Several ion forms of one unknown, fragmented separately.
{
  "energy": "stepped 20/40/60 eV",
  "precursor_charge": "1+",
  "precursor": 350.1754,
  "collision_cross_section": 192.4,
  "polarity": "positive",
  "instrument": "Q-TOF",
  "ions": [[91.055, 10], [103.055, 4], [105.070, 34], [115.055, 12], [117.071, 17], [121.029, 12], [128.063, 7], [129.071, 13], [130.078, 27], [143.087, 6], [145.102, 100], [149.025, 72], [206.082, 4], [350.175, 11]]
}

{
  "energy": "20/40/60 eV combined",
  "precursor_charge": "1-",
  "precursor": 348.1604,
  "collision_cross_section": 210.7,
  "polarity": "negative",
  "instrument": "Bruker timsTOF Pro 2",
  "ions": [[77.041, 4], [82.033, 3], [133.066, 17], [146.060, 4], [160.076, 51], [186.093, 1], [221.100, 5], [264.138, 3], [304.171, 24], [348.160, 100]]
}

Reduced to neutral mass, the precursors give 349.1681 from 350.1754 as [M+H]+, 349.1677 from 348.1604 as [M-H]-.
1. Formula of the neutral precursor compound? C22H23NO3
2. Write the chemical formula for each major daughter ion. from the [M+H]+ precursor, 149.025 C8H5O3+, 145.102 C11H13+, 130.078 C10H10+, 117.071 C9H9+, 105.070 C8H9+
3. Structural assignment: c1(C)ccccc1C1CC(N(C(=O)c2ccc(C(=O)O)cc2)C2CC2)C1
